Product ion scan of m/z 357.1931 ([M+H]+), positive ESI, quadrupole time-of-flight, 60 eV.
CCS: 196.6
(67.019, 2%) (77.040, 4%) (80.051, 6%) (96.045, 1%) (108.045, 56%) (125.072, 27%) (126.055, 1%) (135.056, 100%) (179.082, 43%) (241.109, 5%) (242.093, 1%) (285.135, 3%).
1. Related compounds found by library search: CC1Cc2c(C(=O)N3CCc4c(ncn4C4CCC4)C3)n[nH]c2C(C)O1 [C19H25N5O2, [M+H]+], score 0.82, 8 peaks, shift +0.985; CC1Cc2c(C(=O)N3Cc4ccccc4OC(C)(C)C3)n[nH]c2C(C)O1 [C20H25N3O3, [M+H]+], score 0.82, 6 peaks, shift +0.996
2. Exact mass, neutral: 356.1848
3. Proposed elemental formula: C19H24N4O3
4. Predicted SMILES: CC1Cc2c(C(=O)NCc3cc(OC4CCC4)ccn3)n[nH]c2C(C)O1
